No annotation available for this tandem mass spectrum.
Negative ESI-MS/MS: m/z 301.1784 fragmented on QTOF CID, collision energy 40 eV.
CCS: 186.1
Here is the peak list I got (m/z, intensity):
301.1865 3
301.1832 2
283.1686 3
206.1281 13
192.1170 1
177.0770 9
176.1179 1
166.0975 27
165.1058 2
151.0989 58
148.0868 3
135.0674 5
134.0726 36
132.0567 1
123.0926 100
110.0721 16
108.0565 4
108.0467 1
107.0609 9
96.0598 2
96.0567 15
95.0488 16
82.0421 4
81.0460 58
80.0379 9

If [M-H]- is correct, the neutral compound is 301.1784 + 1.0073 = 302.1857 Da.
Accurate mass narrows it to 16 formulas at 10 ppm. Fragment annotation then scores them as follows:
C15H22N6O +0.6 ppm, 99%
C12H23FN6O2 -3.2 ppm, 97%
C13H27N4O2P -4.9 ppm, 97%
C14H26N2O5 +5.0 ppm, 94%
Equal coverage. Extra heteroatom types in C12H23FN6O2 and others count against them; C15H22N6O stands (+0.6 ppm, RDBE 8).
The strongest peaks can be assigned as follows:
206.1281 C11H16N3O-, loss of C4H5N3
166.0975 C8H12N3O-, loss of C7H9N3
151.0989 C7H11N4-, loss of C8H10N2O
134.0726 C7H8N3-, loss of C8H13N3O
123.0926 C7H11N2-, loss of C8H10N4O
110.0721 C5H8N3-, loss of C10H13N3O
107.0609 C6H7N2-, loss of C9H14N4O
96.0567 C4H6N3-, loss of C11H15N3O
81.0460 C4H5N2-, loss of C11H16N4O
Fragments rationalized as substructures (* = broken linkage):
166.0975 *NC(=O)c1cc(CC(C)C)n[nH]1
151.0989 *NC1CCc2nnc(C)n2C1
134.0726 *C1CCc2nnc(C)n2C1
123.0926 *c1cc(CC(C)C)n[nH]1
The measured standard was N-{3-methyl-5H,6H,7H,8H-[1,2,4]triazolo[4,3-a]pyridin-6-yl}-3-(2-methylpropyl)-1H-pyrazole-5-carboxamide (C15H22N6O), SMILES Cc1nnc2n1CC(NC(=O)c1cc(CC(C)C)n[nH]1)CC2.
